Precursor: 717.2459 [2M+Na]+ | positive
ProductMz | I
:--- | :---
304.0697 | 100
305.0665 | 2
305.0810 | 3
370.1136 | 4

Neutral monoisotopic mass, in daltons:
347.1270
Composition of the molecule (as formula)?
C20H17N3O3
Peak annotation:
304.0697 C15H11N3NaO3+
Substructure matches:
amide; imide; benzene ring; pyridine
Assigned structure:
O=C(CN1C(=O)C2C3C=CC(C3)C2C1=O)Nc1ccc2ccccc2n1
Instrument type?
Bruker timsTOF Pro 2
Energy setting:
60 eV
CCS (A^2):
259.3
